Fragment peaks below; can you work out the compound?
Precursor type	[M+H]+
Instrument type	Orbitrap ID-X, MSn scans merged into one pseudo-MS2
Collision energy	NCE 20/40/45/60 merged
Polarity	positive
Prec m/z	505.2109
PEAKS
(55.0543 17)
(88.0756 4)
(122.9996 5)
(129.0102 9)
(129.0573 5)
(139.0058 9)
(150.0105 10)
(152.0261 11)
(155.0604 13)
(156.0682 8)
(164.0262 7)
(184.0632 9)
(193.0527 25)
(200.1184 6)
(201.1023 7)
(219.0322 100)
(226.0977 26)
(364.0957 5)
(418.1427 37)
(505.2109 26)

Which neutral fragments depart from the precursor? C4H9NO (morpholine) to 418.1427
Empirical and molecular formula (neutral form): C27H29ClN6O2
Suggested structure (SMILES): Cc1c(C(=O)Nc2ccc(N3CCC(N4CCOCC4)CC3)c(C#N)c2)cnn1-c1ccc(Cl)cc1
